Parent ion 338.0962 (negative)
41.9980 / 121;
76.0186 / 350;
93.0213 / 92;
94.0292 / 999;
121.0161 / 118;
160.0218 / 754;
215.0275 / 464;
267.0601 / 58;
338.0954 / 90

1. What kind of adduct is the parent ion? [M-H]-
2. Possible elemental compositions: C17H19ClFNO3 (-0.8 ppm), C8H21ClF2N5O3P (-1.1 ppm), C18H17N3O2S (-2.0 ppm), C11H20ClFN5O2P (+2.2 ppm), C11H22F4NO2PS (-3.0 ppm); 37 CHNOPSFCl formulas within 5 ppm
3. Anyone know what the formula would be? C18H17N3O2S
4. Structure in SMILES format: CCOc1ccc(C(=O)NCc2cncc(-c3cccs3)c2)cn1
5. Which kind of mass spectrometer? Orbitrap ID-X
6. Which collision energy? NCE 45%
